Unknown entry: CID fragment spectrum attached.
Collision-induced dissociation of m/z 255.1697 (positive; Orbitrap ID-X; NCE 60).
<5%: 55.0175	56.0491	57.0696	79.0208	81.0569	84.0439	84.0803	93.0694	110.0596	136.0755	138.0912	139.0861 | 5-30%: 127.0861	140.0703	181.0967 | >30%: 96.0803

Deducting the [M+H]+ adduct from the precursor gives 255.1697 - 1.0073 = 254.1624 Da.
Candidates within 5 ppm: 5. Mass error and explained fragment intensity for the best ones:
C8H23ClN6O +0.9 ppm, 6%
C7H23N6O2P +1.6 ppm, 13%
C13H22N2O3 -2.4 ppm, 98%
Chosen: C13H22N2O3. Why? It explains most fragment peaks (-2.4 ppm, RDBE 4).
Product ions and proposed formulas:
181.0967 C9H13N2O2+, loss of C4H10O
140.0703 C7H10NO2+, loss of C6H13NO
139.0861 C7H11N2O+, loss of C6H12O2
127.0861 C6H11N2O+, loss of C7H12O2
110.0596 C6H8NO+, loss of C7H15NO2
96.0803 C6H10N+, loss of C7H13NO3
84.0439 C4H6NO+, loss of C9H17NO2
57.0696 C4H9+, loss of C9H14N2O3; butyl cation
55.0175 C3H3O+, loss of C10H20N2O2
For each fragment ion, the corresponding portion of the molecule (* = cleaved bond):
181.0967 *C(=O)N1CCCC2(CCC(=O)N2)C1
84.0439 *C1(*)CCC(=O)N1
57.0696 *C(C)(C)C
55.0175 *CCC(*)=O
Confirmed: CC(C)(C)OC(=O)N1CCCC2(CCC(=O)N2)C1 (C13H22N2O3).
